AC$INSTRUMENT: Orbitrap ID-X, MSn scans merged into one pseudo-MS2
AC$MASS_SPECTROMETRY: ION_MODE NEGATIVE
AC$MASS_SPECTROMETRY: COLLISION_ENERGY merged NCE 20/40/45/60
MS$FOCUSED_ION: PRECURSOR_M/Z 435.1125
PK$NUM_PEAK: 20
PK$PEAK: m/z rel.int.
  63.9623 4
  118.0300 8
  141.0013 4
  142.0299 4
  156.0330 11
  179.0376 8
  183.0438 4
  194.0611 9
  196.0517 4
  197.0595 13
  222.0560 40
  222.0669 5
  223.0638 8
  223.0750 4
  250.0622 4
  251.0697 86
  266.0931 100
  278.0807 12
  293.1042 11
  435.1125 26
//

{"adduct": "[M-H]-", "formula": "C22H20N4O4S", "fragments": "293.1042 C16H13N4O2-, 266.0931 C15H12N3O2-, 222.0669 C13H8N3O-", "smiles": "COc1ccc(-c2cc3nc4c(c(=O)n3[nH]2)CN(S(=O)(=O)c2ccccc2)CC4)cc1"}
